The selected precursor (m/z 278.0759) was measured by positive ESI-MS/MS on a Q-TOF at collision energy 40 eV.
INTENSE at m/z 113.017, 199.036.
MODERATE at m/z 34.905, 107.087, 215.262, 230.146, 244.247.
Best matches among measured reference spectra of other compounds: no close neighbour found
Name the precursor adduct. [M+H-CH3OH]+
Possible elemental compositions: C14H16FN3O2S (+0.4 ppm), C13H18ClF2NO3 (+1.7 ppm), C6H15ClF3N7O2 (+6.6 ppm); 47 CHNOPSFCl formulas within 10 ppm
Based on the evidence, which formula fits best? C14H16FN3O2S
Exercise: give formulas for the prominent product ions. 113.017 C4H5N2S+
Structure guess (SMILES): N(C(=O)NCCc1ccccc1F)c1nc(COC)cs1
